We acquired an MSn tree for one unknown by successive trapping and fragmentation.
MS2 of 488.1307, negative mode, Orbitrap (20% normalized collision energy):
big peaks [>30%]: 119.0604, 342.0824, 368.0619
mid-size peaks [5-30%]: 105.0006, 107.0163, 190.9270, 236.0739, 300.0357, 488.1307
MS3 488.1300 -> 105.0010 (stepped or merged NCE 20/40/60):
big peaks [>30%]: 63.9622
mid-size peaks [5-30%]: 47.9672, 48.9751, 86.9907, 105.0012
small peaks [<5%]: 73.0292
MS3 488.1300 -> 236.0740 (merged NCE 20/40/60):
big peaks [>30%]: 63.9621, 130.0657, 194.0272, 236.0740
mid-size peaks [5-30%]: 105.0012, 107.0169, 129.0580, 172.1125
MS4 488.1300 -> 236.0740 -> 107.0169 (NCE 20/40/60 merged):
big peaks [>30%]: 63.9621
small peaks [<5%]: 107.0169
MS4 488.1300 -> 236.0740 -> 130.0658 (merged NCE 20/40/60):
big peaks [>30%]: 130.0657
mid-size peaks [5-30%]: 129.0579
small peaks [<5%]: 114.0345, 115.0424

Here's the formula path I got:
C23H26N3O5S2- -(C20H21N3O3S)-> C3H5O2S-
C23H26N3O5S2- -(C11H12N2O3S)-> C12H14NO2S- -(C9H7N)-> C3H7O2S-
Question: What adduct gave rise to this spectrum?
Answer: [M-H]-
Question: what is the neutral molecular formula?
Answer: C23H27N3O5S2
Question: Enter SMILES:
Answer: C(CC)S(=O)(=O)c1c(S(=O)(=O)CCC)c(C(=O)NN=Cc2ccccc2)n2cccc(C)c12
